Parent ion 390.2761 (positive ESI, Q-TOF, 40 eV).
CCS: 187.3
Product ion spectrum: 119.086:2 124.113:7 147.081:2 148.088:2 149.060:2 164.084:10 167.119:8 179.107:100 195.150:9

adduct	[M+H]+
formula	C22H35N3O3
groups	methoxy; tertiary amine; urea; benzene ring; piperidine
smiles	C1CN(C(=O)NC(C)c2ccc(OC)c(OC)c2C)CCC1N1CCCCC1
